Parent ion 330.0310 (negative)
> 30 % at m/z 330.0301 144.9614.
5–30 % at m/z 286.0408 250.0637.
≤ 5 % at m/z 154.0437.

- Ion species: [M-H]-
- Neutral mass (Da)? 331.0378
- Elemental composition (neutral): C14H15Cl2NO4
- Neutral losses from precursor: CO2 (carbon dioxide) to 286.0408
- Groups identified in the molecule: carboxylic acid; amide; benzene ring; aryl chloride
- Which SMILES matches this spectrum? O=C(O)CN(C(=O)c1ccc(Cl)cc1Cl)C1CCOCC1
- Instrument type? Bruker timsTOF Pro 2
- Energy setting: 20 eV
- CCS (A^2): 174.8
